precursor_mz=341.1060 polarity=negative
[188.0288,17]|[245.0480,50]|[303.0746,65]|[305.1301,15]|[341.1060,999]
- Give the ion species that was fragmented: [M-H]-
- Which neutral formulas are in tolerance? C11H20ClF5N2O2 (-0.2 ppm), C19H19ClN2O2 (-0.7 ppm), C16H23Cl2F3 (+1.1 ppm), C15H17F3N4S (+2.0 ppm), C9H19F5N4O2S (-4.7 ppm); 35 CHNOPSFCl formulas within 5 ppm
- Anyone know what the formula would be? C19H19ClN2O2
- Proposed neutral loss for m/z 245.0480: C6H8O
- Give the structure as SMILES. O=C(Nc1ccccc1)c1ccc(Cl)c(NC(=O)C2CCCC2)c1
- Instrument: Orbitrap ID-X
- Which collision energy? NCE 20%
